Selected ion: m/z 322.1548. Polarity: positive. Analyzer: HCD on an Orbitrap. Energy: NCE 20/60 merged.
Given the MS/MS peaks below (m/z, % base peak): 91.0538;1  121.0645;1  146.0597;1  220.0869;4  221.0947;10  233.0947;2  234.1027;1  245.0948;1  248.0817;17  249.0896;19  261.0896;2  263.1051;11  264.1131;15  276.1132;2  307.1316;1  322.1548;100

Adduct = [M+H]+
Formula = C19H19N3O2
Groups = alcohol, methoxy, benzene ring, imidazole
Smiles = c12ccccc1n1cc(-c3ccc(OC)cc3)n(CCCO)c1n2
